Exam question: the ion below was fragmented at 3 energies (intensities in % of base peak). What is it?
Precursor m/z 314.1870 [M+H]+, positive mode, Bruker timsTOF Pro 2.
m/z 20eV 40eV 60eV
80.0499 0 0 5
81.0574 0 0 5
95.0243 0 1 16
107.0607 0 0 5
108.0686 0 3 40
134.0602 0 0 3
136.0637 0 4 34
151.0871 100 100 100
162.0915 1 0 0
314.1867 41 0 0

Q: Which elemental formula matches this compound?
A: C18H23N3O2
Q: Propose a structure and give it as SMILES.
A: Cc1ccc2c(c1)OC(C)CN2C(=O)c1cc(C(C)(C)C)n[nH]1
